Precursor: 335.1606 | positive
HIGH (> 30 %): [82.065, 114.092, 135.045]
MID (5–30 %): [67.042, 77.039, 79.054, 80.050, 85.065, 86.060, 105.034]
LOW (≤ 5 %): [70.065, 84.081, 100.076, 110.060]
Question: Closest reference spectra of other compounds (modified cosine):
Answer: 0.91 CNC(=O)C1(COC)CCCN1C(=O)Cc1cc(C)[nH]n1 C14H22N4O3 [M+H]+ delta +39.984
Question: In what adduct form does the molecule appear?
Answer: [M+H]+
Question: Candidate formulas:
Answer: C17H22N2O5 (+1.4 ppm), C15H27O6P (-3.6 ppm), C15H27FN2OS2 (-4.7 ppm), C21H22N2S (+8.8 ppm), C10H22F4N6S (-8.8 ppm); 48 CHNOPSFCl formulas within 10 ppm
Question: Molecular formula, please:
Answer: C17H22N2O5
Question: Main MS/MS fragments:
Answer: 135.045 C8H7O2+; 114.092 C6H12NO+; 85.065 C5H9O+; 82.065 C5H8N+; 77.039 C6H5+
Question: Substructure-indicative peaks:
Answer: 135.045 = methylenedioxybenzyl or methoxybenzoyl; 77.039 = phenyl
Question: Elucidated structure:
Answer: CNC(=O)C1(COC)CCCN1C(=O)Cc1ccc2c(c1)OCO2
Question: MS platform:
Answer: Bruker timsTOF Pro 2
Question: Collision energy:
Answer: 60 eV
Question: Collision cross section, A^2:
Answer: 174.9
